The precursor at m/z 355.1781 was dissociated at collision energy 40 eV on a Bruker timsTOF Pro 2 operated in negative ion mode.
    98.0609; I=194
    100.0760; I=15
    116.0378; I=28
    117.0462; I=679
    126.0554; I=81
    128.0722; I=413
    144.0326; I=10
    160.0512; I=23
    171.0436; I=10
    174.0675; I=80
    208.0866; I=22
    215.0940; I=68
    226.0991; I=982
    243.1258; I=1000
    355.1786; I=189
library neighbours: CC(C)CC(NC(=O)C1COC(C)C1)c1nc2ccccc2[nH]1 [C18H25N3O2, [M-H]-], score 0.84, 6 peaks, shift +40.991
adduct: [M-H]-
neutral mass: 356.1848
candidate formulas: C19H24N4O3 (+1.5 ppm), C16H31ClF2N2S (-3.0 ppm), C13H26F2N4O5 (-4.9 ppm), C19H29FO3S (+9.1 ppm), C24H24N2O (-9.8 ppm); 52 CHNOPSFCl formulas within 10 ppm
formula: C19H24N4O3
fragments: 243.1258 C13H15N4O-, 226.0991 C13H12N3O-, 117.0462 C7H5N2-
smiles: CC1(NC(=O)CC2CCOC2)CCN(C(=O)c2cc3cccnc3[nH]2)C1
